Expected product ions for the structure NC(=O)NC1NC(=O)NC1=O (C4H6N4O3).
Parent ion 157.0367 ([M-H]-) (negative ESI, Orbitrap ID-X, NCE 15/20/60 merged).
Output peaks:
41.998/100
59.025/6
71.025/4
97.004/47
114.031/40
140.010/5
157.037/17
